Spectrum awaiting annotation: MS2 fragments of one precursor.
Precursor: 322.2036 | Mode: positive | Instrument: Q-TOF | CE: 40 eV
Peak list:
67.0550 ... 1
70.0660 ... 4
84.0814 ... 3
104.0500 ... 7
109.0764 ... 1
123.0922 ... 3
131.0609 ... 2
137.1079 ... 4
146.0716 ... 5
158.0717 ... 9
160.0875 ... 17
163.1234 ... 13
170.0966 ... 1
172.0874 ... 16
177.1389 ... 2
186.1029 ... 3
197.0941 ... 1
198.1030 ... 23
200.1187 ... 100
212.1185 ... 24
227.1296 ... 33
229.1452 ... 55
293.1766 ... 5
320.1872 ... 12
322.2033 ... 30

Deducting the [M+H]+ adduct from the precursor gives 322.2036 - 1.0073 = 321.1963 Da.
Candidate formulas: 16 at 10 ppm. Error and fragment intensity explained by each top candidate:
C19H23N5 +3.0 ppm, 97%
C11H24F5N5 +3.5 ppm, 73%
C16H27N5S -7.5 ppm, 69%
Preferred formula C19H23N5 -- +3.0 ppm, RDBE 11, strongest fragment support.
Here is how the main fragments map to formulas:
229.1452 C13H17N4+, loss of C6H7N
227.1296 C13H15N4+, loss of C6H9N
212.1185 C13H14N3+, loss of C6H10N2
200.1187 C12H14N3+, loss of C7H10N2
198.1030 C12H12N3+, loss of C7H12N2
172.0874 C10H10N3+, loss of C9H14N2
160.0875 C9H10N3+, loss of C10H14N2
Possible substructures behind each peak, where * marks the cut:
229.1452 *N1CCCC(c2n[nH]c(-c3ccccc3)n2)C1
227.1296 *N1CCCC(c2n[nH]c(-c3ccccc3)n2)C1
212.1185 *CCCC(C*)c1n[nH]c(-c2ccccc2)n1
160.0875 *C(*)c1n[nH]c(-c2ccccc2)n1
Structure: N#CC1CCC(N2CCCC(c3n[nH]c(-c4ccccc4)n3)C2)C1 (C19H23N5).
